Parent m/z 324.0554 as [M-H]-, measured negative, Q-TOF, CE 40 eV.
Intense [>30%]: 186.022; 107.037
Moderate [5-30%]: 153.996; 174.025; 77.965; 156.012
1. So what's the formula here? C14H15NO6S
2. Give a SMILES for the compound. COc1ccc(C(=O)O)cc1S(=O)(=O)NCc1ccoc1C
